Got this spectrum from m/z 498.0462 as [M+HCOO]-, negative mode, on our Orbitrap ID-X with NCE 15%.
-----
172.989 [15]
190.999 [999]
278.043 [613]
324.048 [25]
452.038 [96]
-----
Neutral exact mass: 453.0469. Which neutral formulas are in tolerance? C18H13F6NO4S (+2.3 ppm), C9H18F6N5O3PS2 (-2.8 ppm), C14H18ClF5N3O2PS (+3.1 ppm), C14H12F4N5O6P (+4.1 ppm); 183 CHNOPSFCl formulas within 5 ppm. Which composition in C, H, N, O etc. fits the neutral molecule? C18H13F6NO4S. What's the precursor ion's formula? C19H14F6NO6S-. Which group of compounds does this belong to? Benzenoids > Benzene and substituted derivatives > Diphenylethers. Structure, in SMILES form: c1ccc(Oc2cccc(C(F)(F)F)c2C#N)cc1OS(=O)(=O)CCCC(F)(F)F. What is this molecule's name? BAY 59-3074.
